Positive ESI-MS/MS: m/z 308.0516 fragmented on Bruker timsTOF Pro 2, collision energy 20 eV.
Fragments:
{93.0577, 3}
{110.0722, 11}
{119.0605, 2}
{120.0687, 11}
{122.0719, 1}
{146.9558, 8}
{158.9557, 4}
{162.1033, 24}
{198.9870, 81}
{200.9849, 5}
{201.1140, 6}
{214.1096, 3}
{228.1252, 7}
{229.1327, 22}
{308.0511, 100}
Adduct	[M+H]+
Neutral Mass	307.0433
Fragments	229.1327 C12H15N5+, 198.9870 C7H8BrN2+, 162.1033 C9H12N3+
Neutral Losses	Br (a bromine radical) to 229.1327
Formula	C12H14BrN5
Groups	pyrazole, pyrimidine, aryl bromide
Smiles	Cc1cnc(NCC2(n3cc(Br)cn3)CC2)nc1
